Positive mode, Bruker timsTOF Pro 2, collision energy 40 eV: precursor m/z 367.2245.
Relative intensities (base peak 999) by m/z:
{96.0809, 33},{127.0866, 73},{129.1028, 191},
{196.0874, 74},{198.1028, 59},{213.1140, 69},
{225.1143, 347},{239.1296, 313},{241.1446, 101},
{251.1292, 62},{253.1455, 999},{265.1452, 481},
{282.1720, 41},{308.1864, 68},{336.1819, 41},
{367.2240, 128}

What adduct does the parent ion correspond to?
[M+H]+
Top-ranked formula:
C20H26N6O
Deduced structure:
c1(N2CCCN(CC(=O)NC)CC2)nc(-c2cccnc2)nc2c1CCC2
